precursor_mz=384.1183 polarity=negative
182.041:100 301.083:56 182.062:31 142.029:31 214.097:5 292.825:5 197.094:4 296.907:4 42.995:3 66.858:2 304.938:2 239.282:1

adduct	[M-H]-
formula	C20H17F2N3O3
fragments	142.029 C9H4NO-
smiles	CC(NC(=O)c1cc2c(OC(F)F)cccc2[nH]1)c1ccc2c(c1)CC(=O)N2
name	4-(difluoromethoxy)-N-[1-(2-oxo-2,3-dihydro-1H-indol-5-yl)ethyl]-1H-indole-2-carboxamide
instrument	Bruker timsTOF Pro 2
collision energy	40 eV
ccs	216.7
